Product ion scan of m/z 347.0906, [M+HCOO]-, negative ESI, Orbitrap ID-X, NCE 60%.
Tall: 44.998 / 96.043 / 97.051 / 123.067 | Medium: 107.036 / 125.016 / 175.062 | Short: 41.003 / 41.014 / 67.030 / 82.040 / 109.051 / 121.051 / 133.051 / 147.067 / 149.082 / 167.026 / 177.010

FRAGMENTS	125.016 C7H6Cl-; 97.051 C3H5N4-; 96.043 C3H4N4-
FORMULA	C15H15ClN4O
RDBE	10
GROUPS	aniline nitrogen; benzene ring; furan; aryl chloride
SMILES	Cc1nc(NCc2ccc(-c3cccc(Cl)c3C)o2)n[nH]1
